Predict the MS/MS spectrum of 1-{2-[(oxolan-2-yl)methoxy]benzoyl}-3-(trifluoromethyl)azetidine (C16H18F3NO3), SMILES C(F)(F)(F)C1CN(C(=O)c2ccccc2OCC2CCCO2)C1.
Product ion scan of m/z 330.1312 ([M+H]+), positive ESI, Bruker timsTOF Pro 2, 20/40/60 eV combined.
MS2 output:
s (> 30 %): 83.0505 [C5H7O+] 187.0762 205.0868 [C12H13O3+] 330.1324 [C16H19F3NO3+] | m (5–30 %): 87.0453 [C4H7O2+] 121.0296 123.0450 246.0747 [C11H11F3NO2+]
Ion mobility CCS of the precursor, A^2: 170.4
